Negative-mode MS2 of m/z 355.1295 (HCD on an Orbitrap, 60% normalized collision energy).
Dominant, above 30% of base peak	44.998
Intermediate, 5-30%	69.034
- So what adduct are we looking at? [M+HCOO]-
- Give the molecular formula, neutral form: C18H18N2O3
- What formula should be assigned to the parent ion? C19H19N2O5-
- Fragment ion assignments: 69.034 C4H5O-
- Structural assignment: c1(-c2ccc(CNC(=O)Cc3c(C)noc3C)cc2)ccoc1
